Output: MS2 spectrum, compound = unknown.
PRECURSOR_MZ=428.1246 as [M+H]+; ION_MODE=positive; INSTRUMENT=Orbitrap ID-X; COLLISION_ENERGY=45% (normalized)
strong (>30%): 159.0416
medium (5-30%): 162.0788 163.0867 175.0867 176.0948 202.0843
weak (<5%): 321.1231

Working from [M+H]+: M = 428.1246 - 1.0073 = 427.1173 Da.
Elemental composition C19H20F3N3O3S (-1.0 ppm, RDBE 10), picked from 113 formulas within 5 ppm.
Main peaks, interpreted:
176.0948 C10H12N2O+, loss of C9H9F3NO2S
175.0867 C10H11N2O+, loss of C9H10F3NO2S
163.0867 C9H11N2O+, loss of C10H10F3NO2S
162.0788 C9H10N2O+, loss of C10H11F3NO2S
159.0416 C8H6F3+, loss of C11H15N3O3S
These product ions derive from Cc1nn(CCNS(=O)(=O)Cc2ccc(C(F)(F)F)cc2)c(C)c1-c1ccco1, molecular formula C19H20F3N3O3S.
